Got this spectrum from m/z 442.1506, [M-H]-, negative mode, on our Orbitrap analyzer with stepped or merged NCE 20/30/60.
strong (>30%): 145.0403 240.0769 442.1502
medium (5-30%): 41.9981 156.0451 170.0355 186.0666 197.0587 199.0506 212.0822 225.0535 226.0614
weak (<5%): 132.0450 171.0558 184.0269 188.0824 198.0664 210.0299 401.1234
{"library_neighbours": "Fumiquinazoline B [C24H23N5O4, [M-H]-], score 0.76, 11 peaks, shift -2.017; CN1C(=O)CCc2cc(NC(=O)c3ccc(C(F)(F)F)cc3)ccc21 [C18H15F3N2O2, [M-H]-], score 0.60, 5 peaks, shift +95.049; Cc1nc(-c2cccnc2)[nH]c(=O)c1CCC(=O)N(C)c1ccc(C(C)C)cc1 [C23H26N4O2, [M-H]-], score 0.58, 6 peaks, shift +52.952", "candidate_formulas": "C17H34NO6PS2 (+3.1 ppm), C24H21N5O4 (-3.3 ppm), C12H27F2N3O12 (+3.6 ppm), C13H26ClF4N5O5 (+4.6 ppm), C15H29F4NO7S (-5.0 ppm); 101 CHNOPSFCl formulas within 5 ppm", "formula": "C24H21N5O4", "precursor_ion": "C24H20N5O4-", "smiles": "CC1C(=O)N2c3ccccc3C3(O)CC4C(=O)NC(C)(c5nc6ccccc6c(=O)n54)N1C23", "name": "BRD-K35234321-001-01-9", "main_family": "Trichocomaceae"}
